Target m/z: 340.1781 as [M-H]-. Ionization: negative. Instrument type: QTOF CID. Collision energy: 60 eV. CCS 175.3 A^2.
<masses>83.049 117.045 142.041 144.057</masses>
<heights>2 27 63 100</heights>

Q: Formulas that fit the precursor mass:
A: C18H23N5O2 (+0.6 ppm), C17H28ClN3O2 (-4.8 ppm), C11H28FN7S2 (+6.5 ppm); 30 CHNOPSFCl formulas within 10 ppm
Q: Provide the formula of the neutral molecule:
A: C18H23N5O2
Q: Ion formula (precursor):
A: C18H22N5O2-
Q: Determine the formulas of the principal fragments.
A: 144.057 C8H6N3-, 142.041 C8H4N3-, 117.045 C7H5N2-
Q: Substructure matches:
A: amide; lactam; benzene ring; imidazole
Q: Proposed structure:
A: CN1CCCCC(C(=O)NC2CN(c3nc4ccccc4[nH]3)C2)C1=O
Q: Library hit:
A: N-[1-(1H-1,3-benzodiazol-2-yl)azetidin-3-yl]-1-methyl-2-oxoazepane-3-carboxamide
